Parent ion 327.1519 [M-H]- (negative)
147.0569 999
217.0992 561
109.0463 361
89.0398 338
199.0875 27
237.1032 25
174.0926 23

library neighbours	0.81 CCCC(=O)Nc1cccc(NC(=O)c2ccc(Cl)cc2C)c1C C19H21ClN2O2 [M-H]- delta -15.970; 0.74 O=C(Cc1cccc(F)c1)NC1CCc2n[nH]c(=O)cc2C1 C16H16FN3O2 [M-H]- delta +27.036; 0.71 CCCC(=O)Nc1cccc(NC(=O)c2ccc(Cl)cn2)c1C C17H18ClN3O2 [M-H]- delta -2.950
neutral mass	328.1587
formula	C19H21FN2O2
precursor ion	C19H20FN2O2-
smiles	CCCC(=O)Nc1cccc(NC(=O)c2cccc(C)c2F)c1C
instrument	Bruker timsTOF Pro 2
collision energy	40 eV
ccs	186.2
